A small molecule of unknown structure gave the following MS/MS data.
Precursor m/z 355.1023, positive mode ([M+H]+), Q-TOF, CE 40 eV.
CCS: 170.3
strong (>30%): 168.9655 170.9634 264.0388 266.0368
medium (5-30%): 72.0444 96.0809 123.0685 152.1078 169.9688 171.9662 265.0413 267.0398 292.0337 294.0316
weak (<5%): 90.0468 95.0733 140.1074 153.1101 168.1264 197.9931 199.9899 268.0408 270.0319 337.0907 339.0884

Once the [M+H]+ adduct is accounted for, M = 355.1023 - 1.0073 = 354.0950 Da.
Allowing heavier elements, C16H23BrN2O2 fits at +2.1 ppm (RDBE 6).
Reading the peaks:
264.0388 C13H15BrN+, loss of C3H9NO2
168.9655 C7H6Br+, loss of C9H18N2O2
152.1078 C9H14NO+, loss of C7H10BrNO
123.0685 C7H9NO+, loss of C9H15BrNO
96.0809 C6H10N+, loss of C10H14BrNO2
Proposed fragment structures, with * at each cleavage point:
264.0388 *CC1(*)CCCN(Cc2ccccc2Br)C1
168.9655 *Cc1ccccc1Br
Answer: 2-{1-[(2-bromophenyl)methyl]-3-hydroxypiperidin-3-yl}-N,N-dimethylacetamide; C16H23BrN2O2; C1N(Cc2ccccc2Br)CCCC1(O)CC(=O)N(C)C
